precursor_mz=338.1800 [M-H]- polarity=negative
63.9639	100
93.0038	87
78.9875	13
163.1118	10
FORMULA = C18H29NO3S
SMILES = CCCS(=O)(=O)C(C)C(=O)NCCc1ccc(C(C)(C)C)cc1
NAME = N-[2-(4-tert-butylphenyl)ethyl]-2-(propane-1-sulfonyl)propanamide
INSTRUMENT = Bruker timsTOF Pro 2
COLLISION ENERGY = 60 eV
CCS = 190.5
